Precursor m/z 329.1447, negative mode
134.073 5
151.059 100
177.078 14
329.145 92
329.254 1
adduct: [M-H]-
candidate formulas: C17H22N4OS (+1.6 ppm), C12H17F3N8 (-2.6 ppm), C12H22F4N4S (+5.6 ppm); 46 CHNOPSFCl formulas within 10 ppm
formula: C17H22N4OS
rdbe: 9
smiles: Cc1nnc2n1CC(NC(=O)c1cc3c(s1)CCCCC3)CC2
instrument: Bruker timsTOF Pro 2
collision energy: 20/40/60 eV combined
ccs: 191.0
